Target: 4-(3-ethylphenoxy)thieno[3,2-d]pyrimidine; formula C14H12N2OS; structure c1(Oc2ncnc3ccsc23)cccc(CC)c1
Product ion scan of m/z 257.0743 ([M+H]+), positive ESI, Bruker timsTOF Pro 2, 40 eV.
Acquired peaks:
70.995	9
77.039	12	C6H5+
79.054	13	C6H7+
98.006	31
103.054	10	C8H7+
105.070	19	C8H9+
126.001	100
132.081	8
153.012	15	C6H5N2OS+
242.051	2	C13H10N2OS+
257.075	5	C14H13N2OS+
Collision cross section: 160.2
